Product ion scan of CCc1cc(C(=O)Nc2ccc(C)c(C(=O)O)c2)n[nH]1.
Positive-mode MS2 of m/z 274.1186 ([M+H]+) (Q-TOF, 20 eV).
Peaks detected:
- > 30 %: 134.0606 [C8H8NO+]; 123.0559 [C6H7N2O+]
- 5–30 %: 256.1079 [C14H14N3O2+]
- ≤ 5 %: 274.1189 [C14H16N3O3+]; 106.0657 [C7H8N+]
Ion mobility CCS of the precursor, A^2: 167.4
